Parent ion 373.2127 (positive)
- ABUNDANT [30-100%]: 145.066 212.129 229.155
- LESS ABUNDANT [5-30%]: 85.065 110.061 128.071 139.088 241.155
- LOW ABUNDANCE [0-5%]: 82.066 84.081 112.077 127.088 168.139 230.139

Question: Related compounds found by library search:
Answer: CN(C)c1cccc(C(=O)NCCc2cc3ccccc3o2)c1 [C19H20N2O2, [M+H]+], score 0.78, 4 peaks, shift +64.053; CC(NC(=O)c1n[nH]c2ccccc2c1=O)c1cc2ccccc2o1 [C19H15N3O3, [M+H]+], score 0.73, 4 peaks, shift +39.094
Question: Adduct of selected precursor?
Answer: [M+H]+
Question: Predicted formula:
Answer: C21H28N2O4
Question: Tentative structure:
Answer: C1CC(OCC2CCCO2)CCN1C(=O)NCc1c(C)oc2ccccc12
Question: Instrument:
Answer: Bruker timsTOF Pro 2
Question: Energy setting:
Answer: 20 eV
Question: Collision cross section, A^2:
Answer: 181.6
